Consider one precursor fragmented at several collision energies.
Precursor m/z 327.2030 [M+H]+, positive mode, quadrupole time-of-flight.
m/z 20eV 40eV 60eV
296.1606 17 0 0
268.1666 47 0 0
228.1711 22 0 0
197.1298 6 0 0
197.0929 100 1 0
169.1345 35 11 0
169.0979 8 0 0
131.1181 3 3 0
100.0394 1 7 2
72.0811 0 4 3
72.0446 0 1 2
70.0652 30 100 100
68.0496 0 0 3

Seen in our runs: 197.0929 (C9H13N2O3+) tops the low-energy scan, 70.0652 (C4H8N+) tops the high-energy scan.
{"fragments": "296.1606 C14H22N3O4+, 268.1666 C13H22N3O3+, 228.1711 C11H22N3O2+, 197.0929 C9H13N2O3+, 169.1345 C9H17N2O+, 70.0652 C4H8N+", "formula": "C15H26N4O4", "smiles": "CNC(=O)C(NC(=O)C1CCCN1C(=O)CNC(C)=O)C(C)C", "name": "(2S)-2-{[1-(2-acetamidoacetyl)pyrrolidin-2-yl]formamido}-N,3-dimethylbutanamide"}
